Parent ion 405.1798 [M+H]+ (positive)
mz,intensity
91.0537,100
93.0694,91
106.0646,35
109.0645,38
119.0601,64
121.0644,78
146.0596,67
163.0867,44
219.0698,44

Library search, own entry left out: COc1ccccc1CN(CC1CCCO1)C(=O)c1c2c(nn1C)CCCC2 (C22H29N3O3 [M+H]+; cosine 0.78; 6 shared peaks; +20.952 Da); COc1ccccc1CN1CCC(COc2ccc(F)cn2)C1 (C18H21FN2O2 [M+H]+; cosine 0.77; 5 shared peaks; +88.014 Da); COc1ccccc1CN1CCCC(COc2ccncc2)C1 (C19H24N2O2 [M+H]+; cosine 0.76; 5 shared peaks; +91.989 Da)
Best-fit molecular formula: C24H24N2O4
Structure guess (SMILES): Cc1ccc(OCC(=O)Nc2ccc(NC(=O)COc3ccc(C)cc3)cc2)cc1
Instrument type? Orbitrap ID-X
Energy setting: 60% (normalized)
